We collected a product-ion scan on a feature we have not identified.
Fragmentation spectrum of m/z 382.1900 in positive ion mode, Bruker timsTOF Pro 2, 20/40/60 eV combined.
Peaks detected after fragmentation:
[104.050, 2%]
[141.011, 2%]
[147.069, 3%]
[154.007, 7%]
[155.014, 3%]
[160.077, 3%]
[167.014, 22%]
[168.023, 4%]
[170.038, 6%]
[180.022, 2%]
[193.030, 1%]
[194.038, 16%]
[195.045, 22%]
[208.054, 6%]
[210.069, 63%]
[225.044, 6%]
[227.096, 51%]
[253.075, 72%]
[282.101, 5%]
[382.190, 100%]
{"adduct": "[M+H]+", "formula": "C19H28ClN3O3", "name": "3-[1-(5-chloro-2-methoxyphenyl)pyrrolidin-3-yl]-1-[(2,2-dimethyloxolan-3-yl)methyl]urea", "smiles": "COc1ccc(Cl)cc1N1CCC(NC(=O)NCC2CCOC2(C)C)C1"}
